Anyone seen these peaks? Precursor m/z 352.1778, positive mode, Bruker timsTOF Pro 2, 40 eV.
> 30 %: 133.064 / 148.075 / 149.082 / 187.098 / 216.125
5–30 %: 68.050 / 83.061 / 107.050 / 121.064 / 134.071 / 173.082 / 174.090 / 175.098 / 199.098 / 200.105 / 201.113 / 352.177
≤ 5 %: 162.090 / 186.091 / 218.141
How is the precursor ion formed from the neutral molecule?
[M+H]+
What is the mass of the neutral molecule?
351.1695
Interpret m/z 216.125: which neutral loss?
C8H8O2
Composition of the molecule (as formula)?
C19H21N5O2
RDB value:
12
Identity:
1-[3-({2-methylimidazo[1,2-b]pyridazin-6-yl}amino)pyrrolidin-1-yl]-2-phenoxyethan-1-one
Proposed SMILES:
c1ccccc1OCC(=O)N1CCC(Nc2ccc3nc(C)cn3n2)C1
